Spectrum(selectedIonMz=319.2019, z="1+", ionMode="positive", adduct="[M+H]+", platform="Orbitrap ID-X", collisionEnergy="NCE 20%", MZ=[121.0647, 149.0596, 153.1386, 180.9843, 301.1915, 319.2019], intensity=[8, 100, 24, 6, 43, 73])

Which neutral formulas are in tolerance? C18H26N2O3 (+0.9 ppm), C15H27FN2O4 (-2.7 ppm), C13H27ClN6O (+3.6 ppm), C16H31O4P (-4.3 ppm), C17H31ClO3 (-4.9 ppm); 10 CHNOPSFCl formulas within 5 ppm. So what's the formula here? C18H26N2O3. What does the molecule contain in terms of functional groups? amide, alcohol, tertiary amine, benzene ring, piperazine. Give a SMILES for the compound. C1CN(CC(O)C2CC2)CCN1C(=O)c1ccccc1OCC.
